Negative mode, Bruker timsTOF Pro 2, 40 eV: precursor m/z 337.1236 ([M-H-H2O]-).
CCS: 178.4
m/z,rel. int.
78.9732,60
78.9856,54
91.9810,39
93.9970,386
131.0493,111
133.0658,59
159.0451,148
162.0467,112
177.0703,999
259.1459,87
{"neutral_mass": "356.1406", "precursor_ion": "C16H21N2O4S-", "fragments": "177.0703 C6H13N2O2S-; 162.0467 C5H10N2O2S-; 159.0451 C10H7O2-; 133.0658 C9H9O-; 131.0493 C9H7O-; 93.9970 CH4NO2S-; 78.9856 CH3O2S-; 78.9732 HNO2S-", "formula": "C16H24N2O5S", "smiles": "COC(=O)c1ccc(CN(C)S(=O)(=O)N2CC(C)OC(C)C2)cc1"}
